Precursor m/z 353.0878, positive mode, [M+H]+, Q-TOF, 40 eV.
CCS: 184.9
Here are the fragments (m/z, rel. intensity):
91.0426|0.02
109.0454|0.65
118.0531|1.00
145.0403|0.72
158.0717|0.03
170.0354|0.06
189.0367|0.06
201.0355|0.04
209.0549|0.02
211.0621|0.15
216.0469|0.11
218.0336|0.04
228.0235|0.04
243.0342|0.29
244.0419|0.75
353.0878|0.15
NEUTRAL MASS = 352.0794
PRECURSOR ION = C18H14FN4OS+
FRAGMENTS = 244.0419 C11H8N4OS+; 145.0403 C8H5N2O+; 118.0531 C7H6N2+
DIAGNOSTIC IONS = 109.0454 = fluorobenzyl
FORMULA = C18H13FN4OS
RDBE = 14
GROUPS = benzene ring, pyridine, thiazole, aryl fluoride
SMILES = O=C(N=c1sccn1Cc1ccccc1F)c1c[nH]c2ncccc12
NAME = N-{3-[(2-fluorophenyl)methyl]-2,3-dihydro-1,3-thiazol-2-ylidene}-1H-pyrrolo[2,3-b]pyridine-3-carboxamide
